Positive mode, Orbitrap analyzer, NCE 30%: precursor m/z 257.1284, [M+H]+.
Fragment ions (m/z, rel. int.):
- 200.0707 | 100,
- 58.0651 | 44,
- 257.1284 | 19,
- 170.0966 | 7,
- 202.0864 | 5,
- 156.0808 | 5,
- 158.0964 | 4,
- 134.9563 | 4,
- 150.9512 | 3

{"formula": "C15H16N2O2", "fragments": "200.0707 C12H10NO2+; 170.0966 C12H12N+; 58.0651 C3H8N+", "smiles": "CCN1CCc2nc3ccccc3c(C(=O)O)c2C1"}
